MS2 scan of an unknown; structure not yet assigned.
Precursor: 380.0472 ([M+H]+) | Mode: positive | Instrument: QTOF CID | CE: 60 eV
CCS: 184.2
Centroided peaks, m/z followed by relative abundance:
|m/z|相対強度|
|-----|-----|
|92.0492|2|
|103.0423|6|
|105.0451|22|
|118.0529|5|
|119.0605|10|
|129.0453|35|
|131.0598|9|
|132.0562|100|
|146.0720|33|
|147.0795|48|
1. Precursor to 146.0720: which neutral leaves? C8H7ClO4S
2. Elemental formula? C16H14ClN3O4S
3. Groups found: carboxylic acid, aniline nitrogen, nitrile, sulfonamide, benzene ring, aryl chloride
4. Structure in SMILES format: CNc1ccc(C#N)cc1NS(=O)(=O)c1cc(C(=O)O)cc(C)c1Cl
